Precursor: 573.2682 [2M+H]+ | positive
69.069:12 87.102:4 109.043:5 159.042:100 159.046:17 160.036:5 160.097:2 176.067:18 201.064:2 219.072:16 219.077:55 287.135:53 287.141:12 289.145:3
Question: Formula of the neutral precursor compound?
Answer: C14H17F3N2O
Question: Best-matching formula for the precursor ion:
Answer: C28H35F6N4O2+
Question: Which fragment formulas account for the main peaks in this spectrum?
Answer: 219.072 C12H9F2N2+, 176.067 C8H9F3N+, 159.042 C8H6F3+, 109.043 C7H6F+, 69.069 C5H9+
Question: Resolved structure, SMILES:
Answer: O=C(NCc1ccc(C(F)(F)F)cc1)NC1CCCC1
Question: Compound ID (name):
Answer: 3-cyclopentyl-1-{[4-(trifluoromethyl)phenyl]methyl}urea
Question: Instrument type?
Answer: Bruker timsTOF Pro 2
Question: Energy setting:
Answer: 60 eV
Question: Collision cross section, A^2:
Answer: 237.4
